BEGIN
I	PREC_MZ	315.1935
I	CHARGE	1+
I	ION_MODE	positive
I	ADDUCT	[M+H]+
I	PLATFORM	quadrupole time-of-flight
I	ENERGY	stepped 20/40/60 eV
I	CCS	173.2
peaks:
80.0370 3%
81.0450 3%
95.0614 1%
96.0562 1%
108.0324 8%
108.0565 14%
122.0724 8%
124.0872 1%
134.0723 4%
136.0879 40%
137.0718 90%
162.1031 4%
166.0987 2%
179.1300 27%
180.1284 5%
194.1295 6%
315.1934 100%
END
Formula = C16H22N6O
Smiles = CCCc1cc(C(=O)N2CCCN(c3cccnn3)CC2)[nH]n1
